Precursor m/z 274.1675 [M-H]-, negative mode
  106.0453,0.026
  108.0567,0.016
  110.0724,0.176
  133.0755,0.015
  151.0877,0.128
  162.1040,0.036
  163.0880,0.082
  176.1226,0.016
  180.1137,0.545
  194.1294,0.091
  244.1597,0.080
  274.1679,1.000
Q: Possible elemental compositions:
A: C14H21N5O (+0.6 ppm), C14H29NS2 (+2.3 ppm), C9H21F4N5 (+5.3 ppm), C12H26N3O2P (-5.4 ppm), C13H25NO5 (+5.5 ppm); 7 CHNOPSFCl formulas within 10 ppm
Q: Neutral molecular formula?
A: C14H21N5O
Q: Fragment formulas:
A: 180.1137 C9H14N3O-; 151.0877 C8H11N2O-; 110.0724 C5H8N3-
Q: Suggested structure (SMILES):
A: Cc1c[nH]nc1CNCC1CCCOC1c1cn[nH]c1
Q: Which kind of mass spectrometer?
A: Bruker timsTOF Pro 2
Q: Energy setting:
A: 20 eV
Q: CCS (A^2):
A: 167.1
